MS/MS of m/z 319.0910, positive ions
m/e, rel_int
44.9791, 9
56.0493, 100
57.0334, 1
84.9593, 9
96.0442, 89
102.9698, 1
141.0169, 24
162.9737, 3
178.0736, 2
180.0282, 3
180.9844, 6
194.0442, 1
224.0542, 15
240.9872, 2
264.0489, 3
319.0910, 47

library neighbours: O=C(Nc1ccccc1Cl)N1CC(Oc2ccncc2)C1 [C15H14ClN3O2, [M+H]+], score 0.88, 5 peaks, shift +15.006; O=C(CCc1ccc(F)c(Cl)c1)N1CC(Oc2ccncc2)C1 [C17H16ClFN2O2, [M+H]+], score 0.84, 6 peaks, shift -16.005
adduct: [M+H]+
formula: C16H15FN2O2S
smiles: O=C(CSc1ccc(F)cc1)N1CC(Oc2ccncc2)C1
instrument: Orbitrap ID-X
collision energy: NCE 20/30/60 merged
